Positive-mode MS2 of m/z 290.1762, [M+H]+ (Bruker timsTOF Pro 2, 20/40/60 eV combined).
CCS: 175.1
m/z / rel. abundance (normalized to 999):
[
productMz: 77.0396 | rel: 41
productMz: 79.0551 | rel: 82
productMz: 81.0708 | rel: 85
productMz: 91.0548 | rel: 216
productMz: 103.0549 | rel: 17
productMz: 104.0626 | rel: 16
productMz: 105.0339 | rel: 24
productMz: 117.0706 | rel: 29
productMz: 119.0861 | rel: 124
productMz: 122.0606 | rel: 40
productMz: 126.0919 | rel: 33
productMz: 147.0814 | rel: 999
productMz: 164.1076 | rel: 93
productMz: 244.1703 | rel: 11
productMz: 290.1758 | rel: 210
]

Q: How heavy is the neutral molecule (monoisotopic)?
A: 289.1678
Q: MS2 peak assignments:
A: 164.1076 C10H14NO+; 147.0814 C10H11O+; 119.0861 C9H11+; 91.0548 C7H7+; 81.0708 C6H9+
Q: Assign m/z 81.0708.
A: C6H9+
Q: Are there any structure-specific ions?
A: 105.0339 = benzoyl, 91.0548 = benzyl/tropylium, 77.0396 = phenyl
Q: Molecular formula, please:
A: C17H23NO3
Q: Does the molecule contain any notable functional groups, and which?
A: carboxylic acid, amide, benzene ring
Q: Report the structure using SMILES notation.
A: CC(C)c1cccc(C(=O)NC2CCC(C(=O)O)CC2)c1
